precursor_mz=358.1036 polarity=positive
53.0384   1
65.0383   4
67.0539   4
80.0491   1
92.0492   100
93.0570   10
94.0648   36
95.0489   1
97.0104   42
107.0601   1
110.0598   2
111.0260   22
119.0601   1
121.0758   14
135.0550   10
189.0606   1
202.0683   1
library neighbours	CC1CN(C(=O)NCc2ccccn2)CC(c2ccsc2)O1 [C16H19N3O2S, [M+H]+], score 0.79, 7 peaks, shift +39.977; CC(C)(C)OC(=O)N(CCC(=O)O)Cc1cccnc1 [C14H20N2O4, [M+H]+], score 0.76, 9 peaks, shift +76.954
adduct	[M+H]+
neutral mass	357.0970
formula	C18H19N3OS2
fragments	121.0758 C7H9N2+; 111.0260 C6H7S+; 97.0104 C5H5S+; 94.0648 C6H8N+; 92.0492 C6H6N+
smiles	n1cccc(CN(CCc2cccs2)C(=O)NCc2cccs2)c1
instrument	Orbitrap ID-X
collision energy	NCE 60%
